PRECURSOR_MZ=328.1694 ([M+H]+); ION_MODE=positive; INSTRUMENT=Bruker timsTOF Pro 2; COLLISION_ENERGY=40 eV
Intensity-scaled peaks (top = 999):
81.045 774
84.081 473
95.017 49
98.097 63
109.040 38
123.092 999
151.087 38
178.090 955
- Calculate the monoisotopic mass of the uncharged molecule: 327.1617
- What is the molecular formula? C15H25N3O3S
- Connectivity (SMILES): CC(C)n1ccc(CC(=O)N2CCCCC2CS(C)(=O)=O)n1
- Compound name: 1-[2-(methanesulfonylmethyl)piperidin-1-yl]-2-[1-(propan-2-yl)-1H-pyrazol-3-yl]ethan-1-one
